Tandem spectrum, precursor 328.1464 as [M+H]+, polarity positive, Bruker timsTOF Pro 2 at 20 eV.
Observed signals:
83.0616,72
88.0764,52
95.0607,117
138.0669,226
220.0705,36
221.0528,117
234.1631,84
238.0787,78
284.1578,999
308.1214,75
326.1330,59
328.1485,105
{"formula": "C15H19F2N3O3", "fragments": "284.1578 C14H20F2N3O+; 221.0528 C11H7F2N2O+; 95.0607 C5H7N2+", "neutral_losses": "CO2 (carbon dioxide) to 284.1578", "smiles": "Cn1nccc1C(NC(=O)CC12CCCCC1C2(F)F)C(=O)O"}
